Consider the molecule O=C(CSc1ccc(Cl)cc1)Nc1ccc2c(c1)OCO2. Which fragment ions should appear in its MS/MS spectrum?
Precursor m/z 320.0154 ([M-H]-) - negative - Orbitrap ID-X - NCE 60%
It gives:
mass/charge|height
156.9874|88
142.9718|1000
111.0000|43
70.9954|112
